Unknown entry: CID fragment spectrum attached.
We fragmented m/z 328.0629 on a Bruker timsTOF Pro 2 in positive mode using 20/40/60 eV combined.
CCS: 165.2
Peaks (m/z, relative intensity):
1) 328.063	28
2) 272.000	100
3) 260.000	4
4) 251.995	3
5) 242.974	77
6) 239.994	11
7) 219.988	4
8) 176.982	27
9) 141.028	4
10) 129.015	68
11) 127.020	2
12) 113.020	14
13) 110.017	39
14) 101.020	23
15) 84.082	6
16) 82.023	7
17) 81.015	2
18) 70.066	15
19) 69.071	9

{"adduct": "[M+H-H2O]+", "formula": "C12H15F4NO4S", "groups": "alcohol; sulfonamide; benzene ring; trifluoromethyl; aryl fluoride", "smiles": "CCC(O)CCNS(=O)(=O)c1c(F)cccc1OC(F)(F)F"}
